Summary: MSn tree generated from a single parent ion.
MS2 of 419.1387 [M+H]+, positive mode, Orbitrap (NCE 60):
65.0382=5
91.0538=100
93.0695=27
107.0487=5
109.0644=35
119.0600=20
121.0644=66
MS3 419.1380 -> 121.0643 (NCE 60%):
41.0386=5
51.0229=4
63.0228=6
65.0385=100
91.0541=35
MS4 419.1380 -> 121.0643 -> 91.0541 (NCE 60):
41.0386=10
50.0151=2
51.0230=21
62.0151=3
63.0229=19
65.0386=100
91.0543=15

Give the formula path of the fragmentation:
C19H23N4O5S+ -(C11H14N4O4S)-> C8H9O+ -(CH2O)-> C7H7+
Formula: C19H22N4O5S
Smiles: COc1ccccc1CNS(=O)(=O)c1cc(-c2[nH]ncc2C(=O)N(C)C)oc1C
Name: 5-(4-{[(2-METHOXYPHENYL)METHYL]SULFAMOYL}-5-METHYLFURAN-2-YL)-N,N-DIMETHYL-1H-PYRAZOLE-4-CARBOXAMIDE
